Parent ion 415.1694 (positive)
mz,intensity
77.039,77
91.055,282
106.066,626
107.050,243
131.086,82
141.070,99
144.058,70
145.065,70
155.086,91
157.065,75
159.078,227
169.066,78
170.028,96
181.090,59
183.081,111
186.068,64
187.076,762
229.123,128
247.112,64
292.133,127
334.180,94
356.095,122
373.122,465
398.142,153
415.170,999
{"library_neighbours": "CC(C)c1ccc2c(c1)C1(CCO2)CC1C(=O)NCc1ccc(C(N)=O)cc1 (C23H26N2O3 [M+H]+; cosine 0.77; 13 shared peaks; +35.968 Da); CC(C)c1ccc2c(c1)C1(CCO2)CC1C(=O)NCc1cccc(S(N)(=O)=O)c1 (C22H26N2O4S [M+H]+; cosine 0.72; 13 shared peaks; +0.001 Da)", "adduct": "[M+H]+", "neutral_mass": "414.1613", "formula": "C22H26N2O4S", "diagnostic_ions": "91.055 = benzyl/tropylium", "smiles": "CC(C)c1ccc2c(c1)C1(CCO2)CC1C(=O)NCc1ccc(S(N)(=O)=O)cc1", "instrument": "Bruker timsTOF Pro 2", "collision_energy": "20/40/60 eV combined", "ccs": "198.8"}
